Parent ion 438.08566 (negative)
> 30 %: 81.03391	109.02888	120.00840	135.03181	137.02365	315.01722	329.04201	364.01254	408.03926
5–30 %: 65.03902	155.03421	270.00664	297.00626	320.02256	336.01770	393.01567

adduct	[M-H]-
formula	C22H18ClN3O5
precursor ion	C22H17ClN3O5-
smiles	COc1cc(C(=O)Nc2ccc(Cl)c(-c3nc4ncccc4o3)c2)cc(OC)c1OC
instrument	Orbitrap ID-X
collision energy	60% (normalized)
